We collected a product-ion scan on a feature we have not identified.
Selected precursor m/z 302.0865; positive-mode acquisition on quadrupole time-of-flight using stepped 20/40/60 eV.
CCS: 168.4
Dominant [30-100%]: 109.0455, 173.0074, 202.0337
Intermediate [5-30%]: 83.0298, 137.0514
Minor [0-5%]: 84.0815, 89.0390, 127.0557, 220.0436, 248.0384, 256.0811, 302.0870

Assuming [M+H]+, what neutral mass results? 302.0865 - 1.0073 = 301.0792 Da.
Formula: C13H16FNO4S, +2.7 ppm, RDBE 6 (one of 42 candidates at 10 ppm).
Taking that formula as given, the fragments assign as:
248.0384 C9H11FNO4S+, loss of C4H6
202.0337 C8H9FNO2S+, loss of C5H8O2
173.0074 C7H6FO2S+, loss of C6H11NO2
137.0514 C4H11NO2S+, loss of C9H6FO2
109.0455 C7H6F+, loss of C6H11NO4S; fluorobenzyl
The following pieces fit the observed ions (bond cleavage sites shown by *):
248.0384 *N(CC(=O)O)S(=O)(=O)c1ccc(F)c(C)c1
202.0337 *CN(*)S(=O)(=O)c1ccc(F)c(C)c1
173.0074 *S(=O)(=O)c1ccc(F)c(C)c1
109.0455 *c1ccc(F)c(C)c1
Spectrum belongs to 2-(N-cyclobutyl-4-fluoro-3-methylbenzenesulfonamido)acetic acid (C13H16FNO4S); structure given as Cc1cc(S(=O)(=O)N(CC(=O)O)C2CCC2)ccc1F.
